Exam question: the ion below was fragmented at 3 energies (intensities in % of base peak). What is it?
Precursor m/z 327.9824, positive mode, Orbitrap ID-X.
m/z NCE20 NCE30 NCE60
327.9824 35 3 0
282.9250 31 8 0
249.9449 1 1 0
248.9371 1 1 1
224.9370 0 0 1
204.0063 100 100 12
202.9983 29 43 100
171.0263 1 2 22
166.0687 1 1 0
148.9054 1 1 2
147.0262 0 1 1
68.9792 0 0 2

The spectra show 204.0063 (C11H8S2+) as the strongest signal at low energy, with 202.9983 (C11H7S2+) taking its place at high energy.
{"adduct": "[M+H]+", "fragments": "282.9250 C11H8BrS2+, 204.0063 C11H8S2+, 202.9983 C11H7S2+", "formula": "C13H14BrNS2", "smiles": "CN(C)Cc1ccccc1Sc1ccc(Br)s1"}
